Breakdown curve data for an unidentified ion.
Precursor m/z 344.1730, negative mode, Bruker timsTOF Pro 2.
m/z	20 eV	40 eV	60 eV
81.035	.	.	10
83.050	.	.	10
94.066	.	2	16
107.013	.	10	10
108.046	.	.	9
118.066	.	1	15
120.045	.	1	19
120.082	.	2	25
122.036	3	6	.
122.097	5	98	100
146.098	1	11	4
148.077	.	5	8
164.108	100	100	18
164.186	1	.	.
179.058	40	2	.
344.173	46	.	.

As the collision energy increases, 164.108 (C10H14NO-) gives way to 122.097 (C8H12N-) as the dominant ion.
Adduct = [M-H]-
Fragments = 179.058 C7H7N4O2-, 164.108 C10H14NO-, 146.098 C10H12N-, 122.097 C8H12N-, 120.082 C8H10N-, 120.045 C7H6NO-, 118.066 C8H8N-, 94.066 C6H8N-
Formula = C17H23N5O3
Smiles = CNC(=O)Cn1cc(NC(=O)N2CCCCC2c2ccc(C)o2)cn1
